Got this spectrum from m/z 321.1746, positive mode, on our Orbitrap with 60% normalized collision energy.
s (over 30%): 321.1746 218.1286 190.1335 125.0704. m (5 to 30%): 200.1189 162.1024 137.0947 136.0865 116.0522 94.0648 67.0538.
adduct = [M+H]+
neutral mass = 320.1671
formula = C16H24N4OS
smiles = C1CSCCN1C(=O)C1CCCN(c2cc(C)nc(C)n2)C1
name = 4-[1-(2,6-dimethylpyrimidin-4-yl)piperidine-3-carbonyl]thiomorpholine
